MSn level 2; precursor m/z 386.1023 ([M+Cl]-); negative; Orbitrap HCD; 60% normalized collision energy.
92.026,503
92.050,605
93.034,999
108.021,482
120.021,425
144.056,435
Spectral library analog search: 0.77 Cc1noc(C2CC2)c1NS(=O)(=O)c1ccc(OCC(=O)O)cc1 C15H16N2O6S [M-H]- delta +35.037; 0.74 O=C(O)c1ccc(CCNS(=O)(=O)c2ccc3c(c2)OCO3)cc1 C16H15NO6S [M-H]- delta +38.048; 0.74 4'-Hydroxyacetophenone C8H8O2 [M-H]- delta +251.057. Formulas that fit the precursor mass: C18H17N5O3 (-0.7 ppm), C11H22F4N3O3P (-1.7 ppm), C12H22ClF4N3O2 (-2.2 ppm), C17H21NO7 (+3.1 ppm), C12H23Cl2N7O (-3.5 ppm); 31 CHNOPSFCl formulas within 5 ppm. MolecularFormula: C18H17N5O3. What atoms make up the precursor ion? C18H17ClN5O3-. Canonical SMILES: NC(=O)COc1ccc(C(=O)NCc2ccnc(-n3ccnc3)c2)cc1.
